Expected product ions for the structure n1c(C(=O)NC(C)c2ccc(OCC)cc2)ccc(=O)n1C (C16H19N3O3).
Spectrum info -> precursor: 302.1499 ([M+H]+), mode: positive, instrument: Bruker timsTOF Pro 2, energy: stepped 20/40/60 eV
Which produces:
66.0344; 8 | 70.0290; 7 | 77.0390; 8 | 83.0608; 4 | 93.0448; 4 | 93.0710; 8 | 94.0276; 9 | 103.0568; 4 | 111.0550; 11 | 121.0647; 29 | 149.0959; 31 | 154.0628; 100 | 164.1082; 5 | 274.1160; 4 | 302.1505; 59
Collision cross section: 185.8
